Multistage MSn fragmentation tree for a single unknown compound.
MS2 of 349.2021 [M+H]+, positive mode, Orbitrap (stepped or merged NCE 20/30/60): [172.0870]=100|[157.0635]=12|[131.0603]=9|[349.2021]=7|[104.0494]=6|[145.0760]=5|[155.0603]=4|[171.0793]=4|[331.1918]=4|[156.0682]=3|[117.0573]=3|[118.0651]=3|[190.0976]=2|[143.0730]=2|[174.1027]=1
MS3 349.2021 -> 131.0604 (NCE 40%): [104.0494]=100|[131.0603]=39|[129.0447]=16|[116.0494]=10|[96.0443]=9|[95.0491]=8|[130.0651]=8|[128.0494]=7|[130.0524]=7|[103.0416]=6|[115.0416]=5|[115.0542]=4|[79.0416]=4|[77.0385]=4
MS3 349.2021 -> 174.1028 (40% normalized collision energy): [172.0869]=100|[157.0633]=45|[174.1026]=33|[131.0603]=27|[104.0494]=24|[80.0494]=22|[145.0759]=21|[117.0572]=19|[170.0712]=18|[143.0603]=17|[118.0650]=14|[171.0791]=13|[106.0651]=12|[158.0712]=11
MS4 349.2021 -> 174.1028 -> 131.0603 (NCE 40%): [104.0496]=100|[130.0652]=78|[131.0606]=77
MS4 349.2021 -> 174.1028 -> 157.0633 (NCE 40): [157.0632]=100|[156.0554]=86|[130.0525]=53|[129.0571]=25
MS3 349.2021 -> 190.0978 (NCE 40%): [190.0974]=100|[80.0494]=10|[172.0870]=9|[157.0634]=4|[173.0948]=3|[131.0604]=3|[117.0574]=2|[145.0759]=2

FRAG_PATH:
C21H25N4O+ -(C11H13NO)-> C10H12N3+ -(C2H5N)-> C8H7N2+
C21H25N4O+ -(C11H13NO)-> C10H12N3+ -(CH5)-> C9H7N3+
formula: C21H24N4O
smiles: Cn1cc(CNCC2(O)CCCc3ccccc32)c(-c2ccncc2)n1
